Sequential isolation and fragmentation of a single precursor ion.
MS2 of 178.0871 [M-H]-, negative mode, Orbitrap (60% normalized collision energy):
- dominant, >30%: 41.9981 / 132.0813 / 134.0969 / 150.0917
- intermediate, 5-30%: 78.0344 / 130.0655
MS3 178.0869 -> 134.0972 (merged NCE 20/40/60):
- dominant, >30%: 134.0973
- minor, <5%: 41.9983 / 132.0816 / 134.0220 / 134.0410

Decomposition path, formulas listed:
C10H12NO2- -(CO2)-> C9H12N-
Q: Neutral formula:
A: C10H13NO2
Q: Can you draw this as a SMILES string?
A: N#CC1(C(=O)O)CC2CCC1CC2
